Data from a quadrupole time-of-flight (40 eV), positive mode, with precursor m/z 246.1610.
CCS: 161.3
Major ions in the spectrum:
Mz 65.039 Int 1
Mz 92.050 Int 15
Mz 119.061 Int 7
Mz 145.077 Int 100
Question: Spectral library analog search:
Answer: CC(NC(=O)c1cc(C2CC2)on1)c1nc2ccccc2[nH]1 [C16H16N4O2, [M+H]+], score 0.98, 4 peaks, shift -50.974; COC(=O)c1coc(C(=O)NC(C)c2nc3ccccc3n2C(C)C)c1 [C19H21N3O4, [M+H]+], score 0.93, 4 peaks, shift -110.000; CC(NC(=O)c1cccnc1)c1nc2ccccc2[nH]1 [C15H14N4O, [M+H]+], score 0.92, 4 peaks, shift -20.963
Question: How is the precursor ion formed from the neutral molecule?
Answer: [M+H]+
Question: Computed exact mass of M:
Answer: 245.1528
Question: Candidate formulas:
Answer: C12H24NO2P (-3.0 ppm), C14H19N3O (+3.7 ppm), C13H24ClNO (-3.7 ppm); 5 CHNOPSFCl formulas within 10 ppm
Question: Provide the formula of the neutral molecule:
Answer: C14H19N3O
Question: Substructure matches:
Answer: amide; benzene ring; imidazole
Question: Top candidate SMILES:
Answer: CCCCC(=O)NC(C)c1nc2ccccc2[nH]1
